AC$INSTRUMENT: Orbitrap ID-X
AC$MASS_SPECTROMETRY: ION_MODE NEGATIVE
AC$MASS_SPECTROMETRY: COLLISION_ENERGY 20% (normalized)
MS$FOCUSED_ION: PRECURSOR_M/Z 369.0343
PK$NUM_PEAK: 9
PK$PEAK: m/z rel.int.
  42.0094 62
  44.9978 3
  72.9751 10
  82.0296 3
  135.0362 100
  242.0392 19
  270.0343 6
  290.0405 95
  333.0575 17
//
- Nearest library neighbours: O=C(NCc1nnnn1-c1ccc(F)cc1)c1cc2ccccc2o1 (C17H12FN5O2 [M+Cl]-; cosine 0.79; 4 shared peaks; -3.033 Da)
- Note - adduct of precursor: [M+Cl]-
- Determine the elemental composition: C13H11FN6O2S
- Which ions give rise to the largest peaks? 333.0575 C13H10FN6O2S-, 72.9751 C2HOS-
- Losses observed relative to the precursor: ClH (hydrogen chloride) to 333.0575
- Sum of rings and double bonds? 11
- Which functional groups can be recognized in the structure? amide; thioether; benzene ring; aryl fluoride
- Connectivity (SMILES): Cc1cc(NC(=O)CSc2nnnn2-c2ccccc2F)no1
